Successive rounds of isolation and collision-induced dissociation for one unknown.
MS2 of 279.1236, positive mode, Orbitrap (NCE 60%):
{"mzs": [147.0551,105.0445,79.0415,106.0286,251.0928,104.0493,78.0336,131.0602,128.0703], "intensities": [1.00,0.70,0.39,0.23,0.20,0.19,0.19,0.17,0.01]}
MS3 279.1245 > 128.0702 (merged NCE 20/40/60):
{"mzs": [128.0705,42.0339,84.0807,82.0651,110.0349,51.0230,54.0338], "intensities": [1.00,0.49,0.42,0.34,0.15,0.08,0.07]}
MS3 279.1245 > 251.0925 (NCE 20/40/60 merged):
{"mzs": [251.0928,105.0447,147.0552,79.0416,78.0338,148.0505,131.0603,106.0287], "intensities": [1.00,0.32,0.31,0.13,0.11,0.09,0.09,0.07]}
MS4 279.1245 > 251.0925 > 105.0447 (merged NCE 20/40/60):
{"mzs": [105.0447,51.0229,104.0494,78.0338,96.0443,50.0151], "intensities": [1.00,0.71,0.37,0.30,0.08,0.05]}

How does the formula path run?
C16H15N4O+ -(C2H4)-> C14H11N4O+ -(C8H6N2O)-> C6H5N2+
Question: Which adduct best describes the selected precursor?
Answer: [M+H]+
Question: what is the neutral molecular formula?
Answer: C16H14N4O
Question: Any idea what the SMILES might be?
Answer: c1cc(-c2nc(C3(c4ccncc4)CCC3)no2)ccn1
